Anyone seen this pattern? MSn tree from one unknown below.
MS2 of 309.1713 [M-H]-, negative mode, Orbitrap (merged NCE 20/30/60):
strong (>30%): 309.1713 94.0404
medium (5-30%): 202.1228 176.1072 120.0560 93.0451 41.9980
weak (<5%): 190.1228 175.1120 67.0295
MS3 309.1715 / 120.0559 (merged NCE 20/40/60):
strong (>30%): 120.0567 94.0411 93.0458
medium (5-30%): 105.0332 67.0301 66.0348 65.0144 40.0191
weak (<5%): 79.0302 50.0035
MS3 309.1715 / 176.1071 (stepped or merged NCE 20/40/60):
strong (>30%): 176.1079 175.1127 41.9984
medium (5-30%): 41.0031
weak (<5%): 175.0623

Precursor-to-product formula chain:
C18H21N4O-, minus C12H15NO gives C6H6N3-
C18H21N4O-, minus C7H7N3 gives C11H14NO-
Formula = C18H22N4O
Smiles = CC(C)(C)c1ccc(C(=O)N2CC(Nc3ccncn3)C2)cc1
Name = N-[1-(4-tert-butylbenzoyl)azetidin-3-yl]pyrimidin-4-amine
